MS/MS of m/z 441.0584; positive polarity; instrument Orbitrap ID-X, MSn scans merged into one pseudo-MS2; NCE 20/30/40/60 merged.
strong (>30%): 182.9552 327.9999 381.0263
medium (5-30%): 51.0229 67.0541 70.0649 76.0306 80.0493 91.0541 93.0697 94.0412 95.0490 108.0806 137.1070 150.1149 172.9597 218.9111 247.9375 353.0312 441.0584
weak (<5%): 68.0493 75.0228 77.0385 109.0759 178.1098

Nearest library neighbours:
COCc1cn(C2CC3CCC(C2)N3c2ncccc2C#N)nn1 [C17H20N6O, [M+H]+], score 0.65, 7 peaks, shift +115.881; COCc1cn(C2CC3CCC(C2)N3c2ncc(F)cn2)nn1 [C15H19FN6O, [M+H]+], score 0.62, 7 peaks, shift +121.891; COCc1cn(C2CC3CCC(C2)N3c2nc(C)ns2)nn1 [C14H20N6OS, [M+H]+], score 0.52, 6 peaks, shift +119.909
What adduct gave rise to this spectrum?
[M+H]+
Suggest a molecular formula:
C17H21BrN4O3S
Product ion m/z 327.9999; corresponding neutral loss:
C4H7N3O
Propose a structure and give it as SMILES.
COCc1cn(C2CC3CCC(C2)N3S(=O)(=O)c2ccccc2Br)nn1
